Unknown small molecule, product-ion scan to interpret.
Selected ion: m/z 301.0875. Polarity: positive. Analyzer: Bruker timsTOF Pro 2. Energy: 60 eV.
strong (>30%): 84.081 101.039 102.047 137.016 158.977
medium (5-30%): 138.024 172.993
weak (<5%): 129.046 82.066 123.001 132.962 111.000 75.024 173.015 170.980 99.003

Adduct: [M+H]+
Formula: C14H18Cl2N2O
Groups: amide, primary amine, benzene ring, piperidine, aryl chloride
Smiles: NC1CCCN(C(=O)CCc2cccc(Cl)c2Cl)C1
